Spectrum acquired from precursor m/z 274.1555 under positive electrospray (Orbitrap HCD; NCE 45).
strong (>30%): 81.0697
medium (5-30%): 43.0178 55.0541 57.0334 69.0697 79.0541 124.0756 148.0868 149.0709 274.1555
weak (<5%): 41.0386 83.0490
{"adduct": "[M+H]+", "formula": "C15H19N3O2", "smiles": "Cc1cc(C)nc(-c2noc(C3CCCOCC3)n2)c1"}
